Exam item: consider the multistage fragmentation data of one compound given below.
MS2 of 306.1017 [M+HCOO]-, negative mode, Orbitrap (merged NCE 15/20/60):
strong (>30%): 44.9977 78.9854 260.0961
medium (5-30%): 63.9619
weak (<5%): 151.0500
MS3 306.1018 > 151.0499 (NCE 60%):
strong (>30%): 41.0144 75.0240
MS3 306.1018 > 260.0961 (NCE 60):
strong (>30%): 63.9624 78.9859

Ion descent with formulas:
C12H20NO6S- -(CH2O2)-> C11H18NO4S-
Candidate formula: C11H19NO4S. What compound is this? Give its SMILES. C1(CS(C)(=O)=O)(C(=O)NC2CCCC2)COC1.
